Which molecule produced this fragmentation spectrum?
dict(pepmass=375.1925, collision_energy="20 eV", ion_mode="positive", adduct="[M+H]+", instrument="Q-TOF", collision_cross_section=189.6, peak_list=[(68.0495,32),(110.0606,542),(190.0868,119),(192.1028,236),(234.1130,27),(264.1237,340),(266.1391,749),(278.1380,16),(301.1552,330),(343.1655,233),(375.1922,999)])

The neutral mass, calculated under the [M+H]+ assumption, is 375.1925 - 1.0073 = 374.1852 Da.
74 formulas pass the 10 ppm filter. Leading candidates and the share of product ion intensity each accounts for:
C13H26N8O3S +1.0 ppm, 100%
C20H26N2O5 +2.8 ppm, 100%
C18H28F2N2O2S +3.4 ppm, 100%
C10H24F2N8O5 +3.9 ppm, 79%
C15H27ClN6O3 +5.1 ppm, 94%
Parsimony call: C20H26N2O5 (+2.8 ppm, RDBE 9) beats C13H26N8O3S, which covers the fragments equally but needs more heteroatom kinds.
The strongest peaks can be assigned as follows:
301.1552 C17H21N2O3+, loss of C3H6O2
266.1391 C14H20NO4+, loss of C6H7NO
264.1237 C14H18NO4+, loss of C6H9NO
192.1028 C11H14NO2+, loss of C9H13NO3
110.0606 C6H8NO+, loss of C14H19NO4
With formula C20H26N2O5, the structure that explains the spectrum is COC(=O)CC1c2cc(OC)c(OC)cc2CCN1Cc1c(C)noc1C.
